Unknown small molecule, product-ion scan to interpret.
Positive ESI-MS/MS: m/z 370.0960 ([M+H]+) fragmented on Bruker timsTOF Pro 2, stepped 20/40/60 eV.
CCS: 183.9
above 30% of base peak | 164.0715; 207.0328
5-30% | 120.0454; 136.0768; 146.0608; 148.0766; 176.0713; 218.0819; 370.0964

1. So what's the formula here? C19H16ClN3O3
2. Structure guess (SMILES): CC1Oc2ccccc2N(CCc2nc(-c3cccc(Cl)c3)no2)C1=O
3. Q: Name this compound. 4-{2-[3-(3-chlorophenyl)-1,2,4-oxadiazol-5-yl]ethyl}-2-methyl-3,4-dihydro-2H-1,4-benzoxazin-3-one
